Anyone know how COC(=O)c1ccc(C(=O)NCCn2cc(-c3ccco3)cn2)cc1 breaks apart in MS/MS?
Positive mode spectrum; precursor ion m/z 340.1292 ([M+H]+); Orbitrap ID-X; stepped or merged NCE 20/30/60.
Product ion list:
103.0175: 39 / 135.0437: 71 / 153.0543: 33 / 161.0709: 21 / 163.0386: 617 / 206.0812: 999 / 340.1294: 92
